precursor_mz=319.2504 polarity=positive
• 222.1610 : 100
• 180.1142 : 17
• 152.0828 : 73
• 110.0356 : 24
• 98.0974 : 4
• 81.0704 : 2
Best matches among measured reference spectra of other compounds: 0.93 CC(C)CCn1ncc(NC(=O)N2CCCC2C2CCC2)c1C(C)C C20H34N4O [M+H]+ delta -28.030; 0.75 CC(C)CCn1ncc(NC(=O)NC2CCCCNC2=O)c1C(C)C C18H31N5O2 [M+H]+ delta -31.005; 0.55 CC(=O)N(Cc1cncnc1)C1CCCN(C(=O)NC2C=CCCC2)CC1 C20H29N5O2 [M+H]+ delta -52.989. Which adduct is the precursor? [M+H]+. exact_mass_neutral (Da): 318.2420. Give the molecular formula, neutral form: C18H30N4O. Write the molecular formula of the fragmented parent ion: C18H31N4O+. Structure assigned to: 5-methyl-N-[1-(3-methylbutyl)-5-(propan-2-yl)-1H-pyrazol-4-yl]-1,2,3,6-tetrahydropyridine-1-carboxamide. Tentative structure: C(CC(C)C)n1ncc(NC(=O)N2CCC=C(C)C2)c1C(C)C. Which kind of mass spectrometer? Bruker timsTOF Pro 2. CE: 40 eV.
